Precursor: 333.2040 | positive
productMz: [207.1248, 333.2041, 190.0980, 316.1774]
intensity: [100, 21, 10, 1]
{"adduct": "[M+H]+", "formula": "C16H24N6O2", "fragments": "207.1248 C10H15N4O+, 190.0980 C10H12N3O+", "smiles": "CC(C)(C)c1nnc(CN2CCCC(c3cc(C(N)=O)[nH]n3)C2)o1", "instrument": "Bruker timsTOF Pro 2", "collision_energy": "20 eV", "ccs": "188.8"}
